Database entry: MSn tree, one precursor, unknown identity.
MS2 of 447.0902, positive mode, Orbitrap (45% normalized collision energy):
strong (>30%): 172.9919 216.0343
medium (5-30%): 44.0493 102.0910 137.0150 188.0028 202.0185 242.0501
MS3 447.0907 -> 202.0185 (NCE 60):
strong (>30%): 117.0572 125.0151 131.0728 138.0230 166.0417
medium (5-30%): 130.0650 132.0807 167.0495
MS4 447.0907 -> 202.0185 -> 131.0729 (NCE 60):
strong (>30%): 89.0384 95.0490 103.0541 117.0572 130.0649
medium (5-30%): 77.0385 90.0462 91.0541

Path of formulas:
C19H25Cl2N2O4S+ -(C10H15NO4S)-> C9H10Cl2N+ -(Cl2H)-> C9H9N+
Q: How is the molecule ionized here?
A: [M+H]+
Q: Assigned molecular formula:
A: C19H24Cl2N2O4S
Q: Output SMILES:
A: O(CC(O)CN(C)CCc1ccc(Cl)c(Cl)c1)c1ccc(NS(C)(=O)=O)cc1
